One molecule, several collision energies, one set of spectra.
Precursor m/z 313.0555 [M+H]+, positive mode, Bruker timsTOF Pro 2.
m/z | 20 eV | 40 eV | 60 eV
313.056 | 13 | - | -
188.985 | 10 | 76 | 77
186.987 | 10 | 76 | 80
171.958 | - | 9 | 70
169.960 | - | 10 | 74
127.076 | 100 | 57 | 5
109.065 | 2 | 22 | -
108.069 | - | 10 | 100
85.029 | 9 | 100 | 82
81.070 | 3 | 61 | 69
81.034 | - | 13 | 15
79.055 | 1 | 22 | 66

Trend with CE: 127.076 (C7H11O2+) dominant early, 108.069 (C6H8N2+) dominant late.
FRAGMENTS: 186.987 C6H8BrN2+, 169.960 C6H5BrN+, 127.076 C7H11O2+, 109.065 C7H9O+, 108.069 C6H8N2+, 85.029 C4H5O2+, 81.070 C6H9+, 81.034 C5H5O+
FORMULA: C13H17BrN2O2
SMILES: Cc1cc(NC(=O)CCC2CCCO2)ncc1Br
